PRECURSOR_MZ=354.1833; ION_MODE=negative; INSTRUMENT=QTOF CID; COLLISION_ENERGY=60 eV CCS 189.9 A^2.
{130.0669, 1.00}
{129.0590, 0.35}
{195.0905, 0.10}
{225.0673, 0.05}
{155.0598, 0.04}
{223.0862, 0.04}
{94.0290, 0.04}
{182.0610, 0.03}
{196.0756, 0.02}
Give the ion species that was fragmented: [M-H]-. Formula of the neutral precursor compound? C20H25N3O3. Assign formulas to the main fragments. 225.0673 C13H9N2O2-, 130.0669 C9H8N-, 129.0590 C9H7N-. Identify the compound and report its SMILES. COC1CC(C(=O)N2CCCC2)N(C(=O)c2cc3ccc(C)cc3[nH]2)C1.
